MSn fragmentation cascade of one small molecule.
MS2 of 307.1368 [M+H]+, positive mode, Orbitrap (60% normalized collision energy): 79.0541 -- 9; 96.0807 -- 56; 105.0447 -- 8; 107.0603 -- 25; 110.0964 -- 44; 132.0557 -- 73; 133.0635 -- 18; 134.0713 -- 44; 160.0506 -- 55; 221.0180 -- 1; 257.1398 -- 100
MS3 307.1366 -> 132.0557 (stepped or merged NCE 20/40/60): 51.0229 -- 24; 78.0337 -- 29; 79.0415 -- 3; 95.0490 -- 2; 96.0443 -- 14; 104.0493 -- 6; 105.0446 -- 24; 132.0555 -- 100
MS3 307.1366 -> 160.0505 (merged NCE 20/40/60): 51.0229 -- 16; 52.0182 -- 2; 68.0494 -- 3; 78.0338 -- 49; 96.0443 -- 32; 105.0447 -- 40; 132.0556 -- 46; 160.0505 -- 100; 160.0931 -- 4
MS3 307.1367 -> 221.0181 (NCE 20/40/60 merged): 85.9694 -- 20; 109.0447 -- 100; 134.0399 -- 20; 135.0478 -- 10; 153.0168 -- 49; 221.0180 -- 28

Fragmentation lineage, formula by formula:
C15H17F2N4O+ -(C8H11F2NO)-> C7H6N3+
C15H17F2N4O+ -(C7H11F2N)-> C8H6N3O+
Formula: C15H16F2N4O
Smiles: O=C(Cn1ncc2ncccc21)N1CCC2(CC1)CC2(F)F
